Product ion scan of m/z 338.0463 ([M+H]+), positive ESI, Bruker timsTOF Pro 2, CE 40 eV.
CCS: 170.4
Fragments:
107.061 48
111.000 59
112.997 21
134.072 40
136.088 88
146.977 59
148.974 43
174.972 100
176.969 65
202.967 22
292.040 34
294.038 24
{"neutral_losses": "CH2O2 (formic acid (or H2O + CO)) to 292.040", "formula": "C15H13Cl2N3O2", "smiles": "O=C(O)C(c1cccc(Cl)c1Cl)N1CCc2nccnc2C1"}
